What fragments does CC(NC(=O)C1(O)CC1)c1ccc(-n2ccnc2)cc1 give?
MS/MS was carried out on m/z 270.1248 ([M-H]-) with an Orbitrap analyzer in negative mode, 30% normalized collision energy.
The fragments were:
	41.9981: 132 (CNO-)
	98.0606: 92 (C5H8NO-)
	143.0609: 999 (C9H7N2-)
	197.0588: 129 (C11H7N3O-)
	212.0823: 210 (C12H10N3O-)
	242.1294: 195 (C14H16N3O-)
	252.1139: 92 (C15H14N3O-)
	270.1245: 186 (C15H16N3O2-)
